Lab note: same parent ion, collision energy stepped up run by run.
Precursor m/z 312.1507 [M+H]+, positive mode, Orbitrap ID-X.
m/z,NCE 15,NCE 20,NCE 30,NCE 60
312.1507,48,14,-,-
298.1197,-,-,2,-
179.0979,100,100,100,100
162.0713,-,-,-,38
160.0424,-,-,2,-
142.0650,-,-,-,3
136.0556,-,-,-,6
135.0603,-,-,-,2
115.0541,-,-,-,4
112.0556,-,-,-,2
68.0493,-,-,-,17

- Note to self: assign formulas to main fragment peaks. 179.0979 C10H12FN2+, 162.0713 C10H9FN+, 68.0493 C4H6N+
- What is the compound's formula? C18H18FN3O
- Best-matching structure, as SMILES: c1ccc(NC(=O)N(C2=NCCC2)c2cccc(F)c2)cc1C
